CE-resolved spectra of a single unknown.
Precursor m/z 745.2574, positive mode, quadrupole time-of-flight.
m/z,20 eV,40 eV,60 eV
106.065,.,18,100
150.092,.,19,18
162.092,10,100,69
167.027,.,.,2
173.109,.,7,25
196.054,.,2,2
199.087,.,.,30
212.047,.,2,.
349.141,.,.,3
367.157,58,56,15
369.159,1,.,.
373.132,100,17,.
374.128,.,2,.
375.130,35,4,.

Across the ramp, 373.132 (C20H22ClN2O3+) is the base peak at the low end and 106.065 (C7H8N+) at the high end.
- What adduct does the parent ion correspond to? [2M+H]+
- Annotated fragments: 373.132 C20H22ClN2O3+; 199.087 C12H11N2O+; 162.092 C10H12NO+; 150.092 C9H12NO+; 106.065 C7H8N+
- Write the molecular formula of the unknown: C20H21ClN2O3
- Annotation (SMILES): CCNC(=O)c1ccc(CNC(=O)Cc2cc(Cl)cc3c2OCC3)cc1
